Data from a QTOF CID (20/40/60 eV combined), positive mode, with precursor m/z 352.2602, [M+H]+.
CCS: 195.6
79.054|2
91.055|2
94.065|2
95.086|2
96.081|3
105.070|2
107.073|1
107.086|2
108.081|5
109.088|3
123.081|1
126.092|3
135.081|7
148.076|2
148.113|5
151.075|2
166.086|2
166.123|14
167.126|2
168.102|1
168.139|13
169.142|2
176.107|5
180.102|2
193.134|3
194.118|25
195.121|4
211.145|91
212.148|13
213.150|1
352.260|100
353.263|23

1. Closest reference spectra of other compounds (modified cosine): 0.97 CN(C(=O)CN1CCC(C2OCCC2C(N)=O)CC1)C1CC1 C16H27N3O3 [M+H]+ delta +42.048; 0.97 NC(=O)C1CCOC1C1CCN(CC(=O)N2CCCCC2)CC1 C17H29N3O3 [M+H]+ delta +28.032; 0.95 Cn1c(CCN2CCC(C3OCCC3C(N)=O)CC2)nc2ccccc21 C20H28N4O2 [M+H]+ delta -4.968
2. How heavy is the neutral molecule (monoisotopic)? 351.2522
3. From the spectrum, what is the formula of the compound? C19H33N3O3
4. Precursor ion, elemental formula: C19H34N3O3+
5. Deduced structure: CN(C(=O)CN1CCC(C2OCCC2C(N)=O)CC1)C1CCCCC1
